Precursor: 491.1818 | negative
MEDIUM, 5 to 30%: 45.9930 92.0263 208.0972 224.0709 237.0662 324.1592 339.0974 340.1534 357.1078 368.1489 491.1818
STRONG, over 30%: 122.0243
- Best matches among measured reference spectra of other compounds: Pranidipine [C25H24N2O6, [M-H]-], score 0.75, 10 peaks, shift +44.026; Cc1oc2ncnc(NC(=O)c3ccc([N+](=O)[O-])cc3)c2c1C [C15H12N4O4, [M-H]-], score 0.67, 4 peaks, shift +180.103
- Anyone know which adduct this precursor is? [M-H]-
- From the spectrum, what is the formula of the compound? C27H28N2O7
- Class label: Hydropyridines
- Which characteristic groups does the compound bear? ester, methoxy, nitro, benzene ring
- Can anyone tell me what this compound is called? cilnidipine
- Annotated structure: COCCOC(=O)C1=C(C)NC(C)=C(C(=O)OCC=Cc2ccccc2)C1c1cccc([N+](=O)[O-])c1
- Instrument: Orbitrap ID-X
- Collision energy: NCE 30
